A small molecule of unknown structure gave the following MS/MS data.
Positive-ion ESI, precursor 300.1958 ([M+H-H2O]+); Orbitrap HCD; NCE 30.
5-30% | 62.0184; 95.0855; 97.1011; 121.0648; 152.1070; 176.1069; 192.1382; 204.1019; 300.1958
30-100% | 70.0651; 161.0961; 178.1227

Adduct [M+H-H2O]+ -> M = 300.1958 + 17.0033 = 317.1991 Da
Filtering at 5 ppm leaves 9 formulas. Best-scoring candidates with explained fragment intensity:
C19H27NO3 0.0 ppm, 96%
C13H28N5O2P +3.2 ppm, 88%
C12H24FN7O2 +4.8 ppm, 88%
Note: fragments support C19H27NO3 best. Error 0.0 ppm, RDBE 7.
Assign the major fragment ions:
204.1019 C12H14NO2+, loss of C7H12
192.1382 C12H18NO+, loss of C7H8O
178.1227 C11H16NO+, loss of C8H10O
161.0961 C11H13O+, loss of C8H13NO
121.0648 C8H9O+, loss of C11H17NO
95.0855 C7H11+, loss of C12H15NO2
70.0651 C4H8N+, loss of C15H18O2; pyrrolinium (proline/pyrrolidine immonium)
Best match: C1CCCC(O)(CC(=O)N2CCCC2c2ccccc2OC)C1 [C19H27NO3]
FYI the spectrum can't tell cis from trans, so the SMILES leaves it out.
